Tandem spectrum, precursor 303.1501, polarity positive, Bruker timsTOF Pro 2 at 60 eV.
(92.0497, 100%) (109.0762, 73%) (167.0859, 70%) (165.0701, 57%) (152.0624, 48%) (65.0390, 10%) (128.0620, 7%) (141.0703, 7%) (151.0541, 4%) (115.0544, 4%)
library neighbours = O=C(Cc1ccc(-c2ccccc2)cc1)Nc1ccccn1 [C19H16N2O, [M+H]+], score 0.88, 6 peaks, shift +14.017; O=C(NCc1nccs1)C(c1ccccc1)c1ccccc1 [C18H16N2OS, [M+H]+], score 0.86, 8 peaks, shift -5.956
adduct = [M+H]+
formula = C20H18N2O
precursor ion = C20H19N2O+
fragments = 167.0859 C13H11+, 165.0701 C13H9+, 152.0624 C12H8+, 109.0762 C6H9N2+, 92.0497 C6H6N+
name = 2-{[1,1'-biphenyl]-4-yl}-N-(4-methylpyridin-2-yl)acetamide
smiles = Cc1ccnc(NC(=O)Cc2ccc(-c3ccccc3)cc2)c1
